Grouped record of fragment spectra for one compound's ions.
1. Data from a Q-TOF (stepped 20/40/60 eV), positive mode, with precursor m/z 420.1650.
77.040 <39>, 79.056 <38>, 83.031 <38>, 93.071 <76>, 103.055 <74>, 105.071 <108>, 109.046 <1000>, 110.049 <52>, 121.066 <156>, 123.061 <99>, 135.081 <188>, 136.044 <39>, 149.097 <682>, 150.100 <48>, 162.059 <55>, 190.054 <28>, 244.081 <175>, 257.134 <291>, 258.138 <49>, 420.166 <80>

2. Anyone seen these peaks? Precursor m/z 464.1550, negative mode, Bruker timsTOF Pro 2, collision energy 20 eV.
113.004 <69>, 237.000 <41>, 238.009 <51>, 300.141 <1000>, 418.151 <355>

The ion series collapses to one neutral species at 419.1577 from 420.1650 as [M+H]+; 419.1568 from 464.1550 as [M+HCOO]-.
Question: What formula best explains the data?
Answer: C22H26FNO4S
Question: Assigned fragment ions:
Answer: from the [M+H]+ precursor, 244.081 C11H15FNO2S+, 162.059 C6H12NO2S+, 136.044 C4H10NO2S+, 109.046 C7H6F+
Question: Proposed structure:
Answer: c1cccc(F)c1CN(C(=O)C(C)Oc1ccc(CC)cc1)C1CCS(=O)(=O)C1
